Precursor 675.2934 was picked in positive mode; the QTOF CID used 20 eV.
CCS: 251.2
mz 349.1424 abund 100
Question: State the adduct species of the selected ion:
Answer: [2M+Na]+
Question: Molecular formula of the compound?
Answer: C13H22N6O2S
